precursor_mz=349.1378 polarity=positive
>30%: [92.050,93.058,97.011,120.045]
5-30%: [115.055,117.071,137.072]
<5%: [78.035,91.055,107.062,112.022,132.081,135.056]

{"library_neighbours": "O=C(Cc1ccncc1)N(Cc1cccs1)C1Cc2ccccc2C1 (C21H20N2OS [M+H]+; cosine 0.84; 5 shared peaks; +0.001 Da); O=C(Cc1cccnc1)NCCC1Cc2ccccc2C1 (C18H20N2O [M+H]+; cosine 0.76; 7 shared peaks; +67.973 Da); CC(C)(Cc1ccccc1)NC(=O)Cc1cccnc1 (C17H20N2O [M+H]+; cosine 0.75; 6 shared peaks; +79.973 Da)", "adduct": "[M+H]+", "formula": "C21H20N2OS", "fragments": "137.072 C7H9N2O+, 120.045 C7H6NO+, 117.071 C9H9+, 115.055 C9H7+, 97.011 C5H5S+, 93.058 C6H7N+, 92.050 C6H6N+, 91.055 C7H7+", "diagnostic_ions": "91.055 = benzyl/tropylium", "smiles": "O=C(Cc1cccnc1)N(Cc1cccs1)C1Cc2ccccc2C1", "instrument": "Bruker timsTOF Pro 2", "collision_energy": "60 eV", "ccs": "188.3"}
